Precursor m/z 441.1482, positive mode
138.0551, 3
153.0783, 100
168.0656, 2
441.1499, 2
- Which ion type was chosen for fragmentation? [M+H]+
- Candidate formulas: C23H24N2O5S (+0.8 ppm), C18H22ClF5N4O (+1.6 ppm), C16H27ClF5N2O2P (-2.2 ppm), C21H21FN6O2S (-4.9 ppm); 129 CHNOPSFCl formulas within 5 ppm
- Elemental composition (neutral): C23H24N2O5S
- Assigned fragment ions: 153.0783 C8H11NO2+
- Structural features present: amide; methoxy; aniline nitrogen; sulfonamide; benzene ring
- Name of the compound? N-[4-[(2,5-dimethoxyphenyl)sulfamoyl]phenyl]-3-phenylpropanamide
- Give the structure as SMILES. N(c1cc(OC)ccc1OC)S(=O)(=O)c1ccc(NC(=O)CCc2ccccc2)cc1
- Instrument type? Orbitrap ID-X
- Energy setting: 15% (normalized)
